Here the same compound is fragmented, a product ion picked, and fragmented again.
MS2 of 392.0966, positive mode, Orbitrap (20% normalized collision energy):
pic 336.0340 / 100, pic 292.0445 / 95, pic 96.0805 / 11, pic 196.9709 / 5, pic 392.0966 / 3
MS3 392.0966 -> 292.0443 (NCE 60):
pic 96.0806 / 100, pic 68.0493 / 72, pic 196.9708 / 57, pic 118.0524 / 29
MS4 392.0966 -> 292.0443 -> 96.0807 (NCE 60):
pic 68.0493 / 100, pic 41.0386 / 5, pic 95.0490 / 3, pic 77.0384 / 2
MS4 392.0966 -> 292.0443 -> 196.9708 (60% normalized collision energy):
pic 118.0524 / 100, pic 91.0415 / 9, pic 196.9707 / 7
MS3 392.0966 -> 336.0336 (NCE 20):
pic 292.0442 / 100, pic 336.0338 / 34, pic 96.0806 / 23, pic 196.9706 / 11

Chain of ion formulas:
C18H23BrN3O2+ -(C5H8O2)-> C13H15BrN3+ -(C7H5BrN2)-> C6H10N+
C18H23BrN3O2+ -(C5H8O2)-> C13H15BrN3+ -(C6H9N)-> C7H6BrN2+
C18H23BrN3O2+ -(C4H8)-> C14H15BrN3O2+
{"adduct": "[M+H]+", "formula": "C18H22BrN3O2", "smiles": "c12ccc(Br)cc1[nH]c(C1C3CCC(C3)N1C(=O)OC(C)(C)C)n2"}
